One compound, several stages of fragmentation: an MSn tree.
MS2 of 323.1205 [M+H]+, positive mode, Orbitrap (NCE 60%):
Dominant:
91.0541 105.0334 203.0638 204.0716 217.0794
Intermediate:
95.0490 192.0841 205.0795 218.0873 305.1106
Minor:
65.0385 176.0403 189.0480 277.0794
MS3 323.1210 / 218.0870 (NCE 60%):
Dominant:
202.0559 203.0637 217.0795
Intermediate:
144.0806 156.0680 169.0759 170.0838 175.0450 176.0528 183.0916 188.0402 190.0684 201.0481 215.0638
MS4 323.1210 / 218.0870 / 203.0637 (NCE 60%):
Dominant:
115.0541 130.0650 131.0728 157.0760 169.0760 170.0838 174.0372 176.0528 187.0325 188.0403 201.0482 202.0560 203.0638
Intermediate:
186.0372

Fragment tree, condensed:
C19H19N2OS+, minus C7H5O gives C12H14N2S+, minus CH3 gives C11H11N2S+
{"formula": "C19H18N2OS", "smiles": "Cc1nc(SCC(=O)c2ccccc2)c(C#N)c2c1CCCC2"}
